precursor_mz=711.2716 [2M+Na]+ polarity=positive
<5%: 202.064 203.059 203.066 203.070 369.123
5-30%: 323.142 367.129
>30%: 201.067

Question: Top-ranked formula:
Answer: C15H24N2O5S
Question: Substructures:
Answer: carboxylic acid, amide, sulfonamide, pyrrolidine
Question: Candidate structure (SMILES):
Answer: CS(=O)(=O)N1CCC(CNC(=O)C2(C(=O)O)CC3(CCC3)C2)C1
Question: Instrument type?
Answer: Bruker timsTOF Pro 2
Question: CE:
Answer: 60 eV
Question: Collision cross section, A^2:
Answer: 254.8
